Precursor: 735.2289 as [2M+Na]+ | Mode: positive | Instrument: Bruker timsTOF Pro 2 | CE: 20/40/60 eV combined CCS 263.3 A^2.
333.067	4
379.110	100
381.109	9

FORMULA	C19H20N2O3S
SMILES	O(CC)C(=O)c1cc(CC)sc1NC(=O)Cc1c[nH]c2ccccc12
